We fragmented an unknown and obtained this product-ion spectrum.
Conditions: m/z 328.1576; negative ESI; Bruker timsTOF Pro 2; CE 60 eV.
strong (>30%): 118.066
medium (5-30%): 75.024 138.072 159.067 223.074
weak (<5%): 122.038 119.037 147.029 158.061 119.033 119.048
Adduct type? [M-H]-
Precursor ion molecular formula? C17H19FN5O-
MS2 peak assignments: 223.074 C13H9N3O-, 159.067 C8H7N4-, 138.072 C8H9FN-, 118.066 C8H8N-, 75.024 C6H3-
Based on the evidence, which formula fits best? C17H20FN5O
Annotation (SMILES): CN(C)c1ccc(C(=O)Nc2cncnc2N2CCCC2)c(F)c1
Which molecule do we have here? 4-(dimethylamino)-2-fluoro-N-[4-(pyrrolidin-1-yl)pyrimidin-5-yl]benzamide
